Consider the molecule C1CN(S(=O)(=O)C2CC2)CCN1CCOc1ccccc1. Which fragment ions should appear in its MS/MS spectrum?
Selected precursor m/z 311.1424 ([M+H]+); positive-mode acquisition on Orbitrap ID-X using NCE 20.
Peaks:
#Ion m/z,RA,Annotation
99.091,5,C5H11N2+
112.099,4,C6H12N2+
217.100,9,C9H17N2O2S+
311.142,100,C15H23N2O3S+
